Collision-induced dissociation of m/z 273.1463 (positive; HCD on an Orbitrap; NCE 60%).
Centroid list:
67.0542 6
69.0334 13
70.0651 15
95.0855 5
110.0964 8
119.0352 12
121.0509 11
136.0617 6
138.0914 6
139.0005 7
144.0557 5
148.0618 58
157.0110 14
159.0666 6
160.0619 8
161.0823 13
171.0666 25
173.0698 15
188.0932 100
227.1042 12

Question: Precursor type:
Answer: [M+H]+
Question: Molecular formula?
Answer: C13H16N6O
Question: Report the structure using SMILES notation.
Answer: O=C1CCCN1C1CCN(c2ncnc3nc[nH]c23)C1
